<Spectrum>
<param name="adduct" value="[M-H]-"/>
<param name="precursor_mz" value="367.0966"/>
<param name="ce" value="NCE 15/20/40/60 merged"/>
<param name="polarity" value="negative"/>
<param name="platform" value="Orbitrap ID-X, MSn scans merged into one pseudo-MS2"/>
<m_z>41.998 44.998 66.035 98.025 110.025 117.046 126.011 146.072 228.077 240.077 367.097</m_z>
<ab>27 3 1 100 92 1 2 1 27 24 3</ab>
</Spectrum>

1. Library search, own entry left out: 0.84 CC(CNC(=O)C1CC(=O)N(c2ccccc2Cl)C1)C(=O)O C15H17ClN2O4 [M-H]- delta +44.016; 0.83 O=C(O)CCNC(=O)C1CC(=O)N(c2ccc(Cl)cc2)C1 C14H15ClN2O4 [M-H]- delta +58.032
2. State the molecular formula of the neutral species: C19H17ClN4O2
3. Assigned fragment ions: 240.077 C13H10N3O2-, 228.077 C12H10N3O2-, 110.025 C5H4NO2-, 98.025 C4H4NO2-, 41.998 CNO-
4. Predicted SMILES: O=C(NCc1nc2ccccc2[nH]1)C1CC(=O)N(c2ccc(Cl)cc2)C1
5. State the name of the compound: N-[(1H-1,3-benzodiazol-2-yl)methyl]-1-(4-chlorophenyl)-5-oxopyrrolidine-3-carboxamide
